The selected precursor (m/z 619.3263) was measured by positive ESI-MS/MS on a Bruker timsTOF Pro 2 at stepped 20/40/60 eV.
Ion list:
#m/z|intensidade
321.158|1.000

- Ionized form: [2M+Na]+
- Give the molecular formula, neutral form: C18H22N2O2
- Determine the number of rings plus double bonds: 9
